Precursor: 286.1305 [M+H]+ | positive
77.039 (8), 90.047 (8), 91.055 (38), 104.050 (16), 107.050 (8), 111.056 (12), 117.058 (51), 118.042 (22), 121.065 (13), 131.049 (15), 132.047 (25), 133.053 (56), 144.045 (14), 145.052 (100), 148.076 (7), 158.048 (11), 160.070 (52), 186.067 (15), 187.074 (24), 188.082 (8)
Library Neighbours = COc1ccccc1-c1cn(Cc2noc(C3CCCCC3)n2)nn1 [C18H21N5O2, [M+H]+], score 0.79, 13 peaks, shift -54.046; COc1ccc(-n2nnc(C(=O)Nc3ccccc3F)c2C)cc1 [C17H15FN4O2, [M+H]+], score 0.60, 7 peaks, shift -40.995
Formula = C14H15N5O2
Fragments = 188.082 C10H10N3O+, 186.067 C10H8N3O+, 158.048 C7H4N5+, 111.056 C5H7N2O+, 107.050 C7H7O+, 91.055 C7H7+, 90.047 C7H6+, 77.039 C6H5+
Groups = methoxy, benzene ring
Name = 5-ethyl-3-{[4-(2-methoxyphenyl)-1H-1,2,3-triazol-1-yl]methyl}-1,2,4-oxadiazole
Smiles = CCc1nc(Cn2cc(-c3ccccc3OC)nn2)no1
Instrument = Bruker timsTOF Pro 2
Collision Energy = 40 eV
Ccs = 168.5
